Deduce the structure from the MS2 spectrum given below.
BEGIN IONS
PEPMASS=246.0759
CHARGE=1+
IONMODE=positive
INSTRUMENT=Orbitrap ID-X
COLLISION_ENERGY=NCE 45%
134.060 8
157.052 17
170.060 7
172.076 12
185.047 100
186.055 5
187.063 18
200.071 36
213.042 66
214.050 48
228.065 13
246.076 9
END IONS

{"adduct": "[M+H]+", "precursor_ion": "C13H12NO4+", "formula": "C13H11NO4", "groups": "carboxylic acid, methoxy, benzene ring, pyridine", "smiles": "COc1ccccc1-n1cc(C(=O)O)ccc1=O"}
